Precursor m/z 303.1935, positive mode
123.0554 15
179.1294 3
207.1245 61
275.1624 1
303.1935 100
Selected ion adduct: [M+H]+. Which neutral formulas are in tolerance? C7H24ClFN10 (+1.4 ppm), C15H22N6O (+2.4 ppm), C13H27N4O2P (-3.1 ppm); 8 CHNOPSFCl formulas within 5 ppm. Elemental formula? C15H22N6O. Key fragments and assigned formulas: 207.1245 C10H15N4O+, 179.1294 C9H15N4+, 123.0554 C6H7N2O+. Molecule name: 1-(1-ETHYL-1H-PYRAZOLE-5-CARBONYL)-4-(4-ETHYL-4H-1,2,4-TRIAZOL-3-YL)PIPERIDINE. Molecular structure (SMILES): c1cc(C(=O)N2CCC(c3nncn3CC)CC2)n(CC)n1. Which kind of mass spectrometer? Orbitrap ID-X. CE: 20% (normalized).
